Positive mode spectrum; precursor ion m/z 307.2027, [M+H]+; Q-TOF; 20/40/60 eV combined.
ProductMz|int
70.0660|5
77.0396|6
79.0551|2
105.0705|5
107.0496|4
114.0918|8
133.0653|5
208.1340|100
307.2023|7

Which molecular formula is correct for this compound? C17H26N2O3
Any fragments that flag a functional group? 77.0396 = phenyl, 70.0660 = pyrrolinium (proline/pyrrolidine immonium)
What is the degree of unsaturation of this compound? 6
Inferred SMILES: CC(C)(NCC(O)COc1ccccc1)C(=O)N1CCCC1
